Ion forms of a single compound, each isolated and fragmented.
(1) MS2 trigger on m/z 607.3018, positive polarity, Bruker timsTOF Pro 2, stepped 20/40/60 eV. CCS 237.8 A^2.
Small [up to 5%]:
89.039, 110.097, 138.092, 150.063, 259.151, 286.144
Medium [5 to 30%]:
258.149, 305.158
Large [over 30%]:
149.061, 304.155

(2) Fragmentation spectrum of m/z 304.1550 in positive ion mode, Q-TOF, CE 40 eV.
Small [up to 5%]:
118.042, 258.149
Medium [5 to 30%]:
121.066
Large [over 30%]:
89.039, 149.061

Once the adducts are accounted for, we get 303.1473 from 607.3018 as [2M+H]+; 303.1477 from 304.1550 as [M+H]+.
FORMULA: C17H21NO4
FRAGMENTS: from the [2M+H]+ precursor, 304.155 C17H22NO4+; 258.149 C16H20NO2+; 149.061 C9H9O2+
SMILES: COCc1ccc(C(=O)N2CC3CCCC3(C(=O)O)C2)cc1
